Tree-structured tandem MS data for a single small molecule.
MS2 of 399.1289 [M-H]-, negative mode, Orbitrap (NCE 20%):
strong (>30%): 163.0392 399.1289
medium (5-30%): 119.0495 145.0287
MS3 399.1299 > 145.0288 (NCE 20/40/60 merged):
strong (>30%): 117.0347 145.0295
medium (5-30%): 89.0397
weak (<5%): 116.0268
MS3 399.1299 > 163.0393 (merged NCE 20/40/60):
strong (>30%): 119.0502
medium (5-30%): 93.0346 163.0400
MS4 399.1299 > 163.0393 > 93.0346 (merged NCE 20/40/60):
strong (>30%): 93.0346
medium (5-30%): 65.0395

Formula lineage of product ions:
C18H23O10- -(C9H18O8)-> C9H5O2-
C18H23O10- -(C9H16O7)-> C9H7O3- -(C3H2O2)-> C6H5O-
1. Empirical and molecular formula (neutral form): C18H24O10
2. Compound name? Regaloside A
3. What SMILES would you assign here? O=C(C=Cc1ccc(O)cc1)OCC(O)COC1OC(CO)C(O)C(O)C1O
